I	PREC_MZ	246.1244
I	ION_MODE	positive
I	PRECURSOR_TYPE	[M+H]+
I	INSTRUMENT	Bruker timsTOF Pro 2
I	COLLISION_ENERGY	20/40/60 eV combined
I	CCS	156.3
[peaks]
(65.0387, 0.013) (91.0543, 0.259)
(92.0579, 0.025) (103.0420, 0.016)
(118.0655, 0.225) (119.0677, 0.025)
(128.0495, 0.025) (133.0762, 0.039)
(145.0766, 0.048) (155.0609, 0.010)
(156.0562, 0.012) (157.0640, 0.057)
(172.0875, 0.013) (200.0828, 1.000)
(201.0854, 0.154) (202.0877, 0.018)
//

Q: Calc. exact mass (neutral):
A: 245.1164
Q: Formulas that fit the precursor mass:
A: C8H18F3N3S (-0.9 ppm), C5H17ClFN7O (+1.7 ppm), C13H15N3O2 (+2.8 ppm), C11H20NO3P (-3.9 ppm), C8H16ClN7 (+6.3 ppm); 10 CHNOPSFCl formulas within 10 ppm
Q: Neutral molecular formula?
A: C13H15N3O2
Q: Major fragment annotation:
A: 200.0828 C11H10N3O+, 91.0543 C7H7+
Q: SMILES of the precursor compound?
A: CCOC(=O)c1ncn(-c2ccc(C)cc2)c1N
